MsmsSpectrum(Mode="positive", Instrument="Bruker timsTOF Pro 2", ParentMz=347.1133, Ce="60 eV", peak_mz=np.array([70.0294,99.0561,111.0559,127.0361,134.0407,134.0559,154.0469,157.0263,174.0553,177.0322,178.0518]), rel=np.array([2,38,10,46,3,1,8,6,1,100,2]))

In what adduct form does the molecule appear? [M+H]+
What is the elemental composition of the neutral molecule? C14H14F4N4O2
Molecular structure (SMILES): Cc1noc(CCNC(=O)NCc2ccc(F)cc2C(F)(F)F)n1
